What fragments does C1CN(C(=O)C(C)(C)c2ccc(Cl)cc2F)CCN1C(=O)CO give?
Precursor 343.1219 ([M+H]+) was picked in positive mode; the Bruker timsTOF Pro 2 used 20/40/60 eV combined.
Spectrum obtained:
-----
343.123		12 <C16H21ClFN2O3+>
171.038		100 <C9H9ClF+>
145.098		26 <C6H13N2O2+>
143.006		97
102.055		3 <C4H8NO2+>
87.092		6 <C4H11N2+>
-----
CCS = 179.0
